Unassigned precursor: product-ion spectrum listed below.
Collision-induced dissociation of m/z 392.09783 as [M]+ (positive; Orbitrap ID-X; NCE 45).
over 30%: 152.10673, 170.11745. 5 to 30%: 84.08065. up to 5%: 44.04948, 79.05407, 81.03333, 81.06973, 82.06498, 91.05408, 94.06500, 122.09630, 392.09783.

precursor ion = C19H22NO4S2+
fragments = 170.11745 C9H16NO2+; 152.10673 C9H14NO+; 94.06500 C6H8N+; 84.08065 C5H10N+
formula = C19H22NO4S2+
smiles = C[N+]1(C)C2CC(OC(=O)C(O)(c3cccs3)c3cccs3)CC1C1OC12
name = Tiotropium
